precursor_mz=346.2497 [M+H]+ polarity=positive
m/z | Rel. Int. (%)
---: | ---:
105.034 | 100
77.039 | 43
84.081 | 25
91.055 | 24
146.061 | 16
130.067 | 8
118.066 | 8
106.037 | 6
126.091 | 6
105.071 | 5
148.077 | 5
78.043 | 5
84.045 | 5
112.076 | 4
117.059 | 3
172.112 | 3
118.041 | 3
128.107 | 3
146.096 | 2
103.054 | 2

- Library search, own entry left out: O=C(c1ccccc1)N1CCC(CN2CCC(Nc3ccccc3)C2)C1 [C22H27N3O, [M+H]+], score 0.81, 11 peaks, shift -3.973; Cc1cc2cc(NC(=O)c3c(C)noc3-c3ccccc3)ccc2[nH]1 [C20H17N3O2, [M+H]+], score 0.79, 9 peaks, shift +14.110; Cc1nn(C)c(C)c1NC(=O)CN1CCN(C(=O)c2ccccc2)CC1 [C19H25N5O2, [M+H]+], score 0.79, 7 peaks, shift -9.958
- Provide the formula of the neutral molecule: C20H31N3O2
- Formula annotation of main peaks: 146.061 C9H8NO+; 105.034 C7H5O+; 91.055 C7H7+; 84.081 C5H10N+; 77.039 C6H5+
- Characteristic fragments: 105.034 = benzoyl; 91.055 = benzyl/tropylium; 84.081 = tetrahydropyridinium (piperidine type); 77.039 = phenyl
- Structure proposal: CNC1CCCN(C(=O)c2ccc(CN3CC(C)OC(C)C3)cc2)C1
- Instrument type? Bruker timsTOF Pro 2
- Collision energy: 60 eV
- Collision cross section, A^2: 199.8
